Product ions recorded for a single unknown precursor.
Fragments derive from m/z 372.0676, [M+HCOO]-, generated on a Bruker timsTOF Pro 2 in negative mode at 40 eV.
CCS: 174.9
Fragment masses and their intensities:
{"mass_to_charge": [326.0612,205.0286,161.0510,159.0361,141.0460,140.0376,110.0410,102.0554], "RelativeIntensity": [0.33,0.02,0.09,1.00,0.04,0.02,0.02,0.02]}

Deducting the [M+HCOO]- adduct from the precursor gives 372.0676 - 44.9982 = 327.0694 Da.
Mass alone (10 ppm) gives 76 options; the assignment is C13H14FN3O4S, error +1.5 ppm, RDBE 8.
Fragment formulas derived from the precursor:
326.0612 C13H13FN3O4S-, loss of formic acid from the adduct (CH2O2)
161.0510 C9H6FN2-, loss of C5H9NO6S
159.0361 C9H4FN2-, loss of C5H11NO6S
141.0460 C9H5N2-, loss of C5H10FNO6S
Bond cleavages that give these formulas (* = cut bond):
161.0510 *c1cnn(-c2ccccc2F)c1
159.0361 *c1cnn(-c2ccccc2F)c1
141.0460 *c1cnn(-c2ccccc2*)c1
Match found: C13H14FN3O4S / n1(-c2ccccc2F)cc(S(=O)(=O)N2CC(O)C(O)C2)cn1
